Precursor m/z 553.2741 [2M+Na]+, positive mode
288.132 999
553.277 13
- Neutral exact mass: 265.1426
- What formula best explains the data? C13H19N3O3
- MS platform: Bruker timsTOF Pro 2
- Collision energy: 20 eV
- CCS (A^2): 225.8
